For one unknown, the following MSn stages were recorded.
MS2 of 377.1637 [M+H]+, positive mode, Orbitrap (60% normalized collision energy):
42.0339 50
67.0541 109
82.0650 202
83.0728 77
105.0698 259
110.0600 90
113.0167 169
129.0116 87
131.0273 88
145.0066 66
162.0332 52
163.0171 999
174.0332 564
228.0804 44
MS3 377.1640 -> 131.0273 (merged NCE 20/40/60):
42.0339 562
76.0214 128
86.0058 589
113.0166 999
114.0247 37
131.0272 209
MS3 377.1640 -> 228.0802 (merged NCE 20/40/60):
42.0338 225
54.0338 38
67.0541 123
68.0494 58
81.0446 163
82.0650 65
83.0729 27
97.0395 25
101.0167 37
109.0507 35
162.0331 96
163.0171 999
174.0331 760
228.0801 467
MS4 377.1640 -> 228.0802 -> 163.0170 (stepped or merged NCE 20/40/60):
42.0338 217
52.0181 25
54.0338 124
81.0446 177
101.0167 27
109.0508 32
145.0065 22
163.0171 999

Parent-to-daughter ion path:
C18H25N4O3S+ -(C9H11NO)-> C9H14N3O2S+
Question: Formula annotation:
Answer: C18H24N4O3S
Question: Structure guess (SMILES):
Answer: Cn1cnc(S(=O)(=O)N2CCC(C(=O)NCCc3ccccc3)CC2)c1
